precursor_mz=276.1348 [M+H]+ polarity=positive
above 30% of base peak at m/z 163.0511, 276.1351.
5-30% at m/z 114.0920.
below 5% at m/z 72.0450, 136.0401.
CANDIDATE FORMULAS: C14H17N3O3 (+1.9 ppm), C12H22NO4P (-4.1 ppm), C13H22ClNO3 (-4.7 ppm), C14H17F4N (-8.0 ppm); 16 CHNOPSFCl formulas within 10 ppm
FORMULA: C14H17N3O3
RDBE: 8
SMILES: CC(C)NC(=O)CCOC(=O)c1ccn2cncc2c1
NAME: 2-[(propan-2-yl)carbamoyl]ethyl imidazo[1,5-a]pyridine-7-carboxylate
INSTRUMENT: Bruker timsTOF Pro 2
COLLISION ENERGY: 20 eV
CCS: 171.8
